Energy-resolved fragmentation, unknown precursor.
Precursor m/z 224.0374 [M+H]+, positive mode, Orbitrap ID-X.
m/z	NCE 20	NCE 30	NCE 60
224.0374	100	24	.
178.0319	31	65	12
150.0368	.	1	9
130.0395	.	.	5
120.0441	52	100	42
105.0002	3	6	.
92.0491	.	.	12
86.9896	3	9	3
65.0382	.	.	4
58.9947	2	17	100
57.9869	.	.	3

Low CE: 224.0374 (C10H10NO3S+) most intense. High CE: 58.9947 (C2H3S+) most intense.
Fragment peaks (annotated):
178.0319 C9H8NOS+; 120.0441 C7H6NO+; 92.0491 C6H6N+; 58.9947 C2H3S+
Proposed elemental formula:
C10H9NO3S
Which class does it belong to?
Carboxylic acids and derivatives
SMILES:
O=C(O)C1CSC(c2ccccc2O)=N1
Annotated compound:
Dihydroaeruginoic acid
